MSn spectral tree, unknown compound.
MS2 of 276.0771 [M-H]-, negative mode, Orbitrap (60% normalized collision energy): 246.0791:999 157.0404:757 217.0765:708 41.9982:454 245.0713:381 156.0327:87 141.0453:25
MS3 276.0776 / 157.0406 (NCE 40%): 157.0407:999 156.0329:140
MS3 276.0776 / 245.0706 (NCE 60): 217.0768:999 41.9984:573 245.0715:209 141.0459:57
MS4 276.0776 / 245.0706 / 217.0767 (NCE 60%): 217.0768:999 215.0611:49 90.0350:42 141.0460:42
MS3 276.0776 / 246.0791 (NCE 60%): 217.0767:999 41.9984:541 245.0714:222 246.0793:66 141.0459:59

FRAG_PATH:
C16H10N3O2-, minus HNO gives C16H9N2O-, minus CO gives C15H9N2-
C16H10N3O2-, minus NO gives C16H10N2O-
FORMULA	C16H11N3O2
SMILES	O=Nc1c(-c2c(O)[nH]c3ccccc23)[nH]c2ccccc12
NAME	INDIRUBIN-3'-MONOXIME
